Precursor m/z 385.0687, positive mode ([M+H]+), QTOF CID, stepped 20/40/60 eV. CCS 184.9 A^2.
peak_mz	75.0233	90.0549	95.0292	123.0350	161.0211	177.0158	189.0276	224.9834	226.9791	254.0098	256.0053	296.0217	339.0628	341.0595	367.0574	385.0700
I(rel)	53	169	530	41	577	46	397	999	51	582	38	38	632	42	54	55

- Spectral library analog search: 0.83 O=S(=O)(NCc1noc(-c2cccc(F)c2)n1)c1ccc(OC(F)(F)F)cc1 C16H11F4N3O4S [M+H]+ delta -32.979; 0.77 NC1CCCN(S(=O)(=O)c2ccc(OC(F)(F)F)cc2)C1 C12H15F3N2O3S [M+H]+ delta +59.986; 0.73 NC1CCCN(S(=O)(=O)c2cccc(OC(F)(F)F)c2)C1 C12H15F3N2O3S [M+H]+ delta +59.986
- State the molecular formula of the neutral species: C13H15F3N2O6S
- What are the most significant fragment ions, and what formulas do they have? 367.0574 C13H14F3N2O5S+, 339.0628 C12H14F3N2O4S+, 296.0217 C12H10NO6S+, 161.0211 C7H4F3O+, 90.0549 C3H8NO2+, 75.0233 C6H3+
- Neutral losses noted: H2O (water) to 367.0574; CH2O2 (formic acid (or H2O + CO)) to 339.0628
- Groups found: carboxylic acid, amide, sulfonamide, benzene ring, trifluoromethyl
- Predicted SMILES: CC(NC(=O)CCNS(=O)(=O)c1ccc(OC(F)(F)F)cc1)C(=O)O
- Proposed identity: (2S)-2-{3-[4-(trifluoromethoxy)benzenesulfonamido]propanamido}propanoic acid
